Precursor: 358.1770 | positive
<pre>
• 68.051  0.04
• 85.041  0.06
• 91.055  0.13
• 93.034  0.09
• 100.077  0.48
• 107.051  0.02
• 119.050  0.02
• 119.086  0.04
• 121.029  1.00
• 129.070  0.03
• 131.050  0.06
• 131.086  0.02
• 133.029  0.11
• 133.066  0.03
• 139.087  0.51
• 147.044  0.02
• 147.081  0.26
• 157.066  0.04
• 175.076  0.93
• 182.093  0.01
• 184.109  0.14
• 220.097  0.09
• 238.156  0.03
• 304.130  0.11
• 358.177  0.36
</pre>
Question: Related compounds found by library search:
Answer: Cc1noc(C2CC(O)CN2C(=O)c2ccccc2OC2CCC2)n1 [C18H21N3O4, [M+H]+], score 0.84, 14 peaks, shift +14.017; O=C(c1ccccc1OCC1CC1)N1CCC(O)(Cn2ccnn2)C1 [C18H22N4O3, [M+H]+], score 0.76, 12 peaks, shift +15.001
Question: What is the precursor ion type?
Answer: [M+H]+
Question: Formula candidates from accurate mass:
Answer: C17H28NO5P (-2.2 ppm), C19H23N3O4 (+2.4 ppm), C14H29FNO6P (-5.4 ppm), C16H27N3O4S (-7.0 ppm), C17H22F3N3O2 (+9.3 ppm); 53 CHNOPSFCl formulas within 10 ppm
Question: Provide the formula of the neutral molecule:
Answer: C19H23N3O4
Question: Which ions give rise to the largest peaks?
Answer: 175.076 C11H11O2+, 139.087 C7H11N2O+, 121.029 C7H5O2+
Question: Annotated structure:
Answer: c1cccc(C(=O)N2CC(OC)CC2c2nnc(C)o2)c1OC1CCC1
Question: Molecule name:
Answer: 2-[(2R,4S)-1-(2-cyclobutoxybenzoyl)-4-methoxypyrrolidin-2-yl]-5-methyl-1,3,4-oxadiazole
Question: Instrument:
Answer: Bruker timsTOF Pro 2
Question: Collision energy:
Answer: stepped 20/40/60 eV
Question: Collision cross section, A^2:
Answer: 183.0
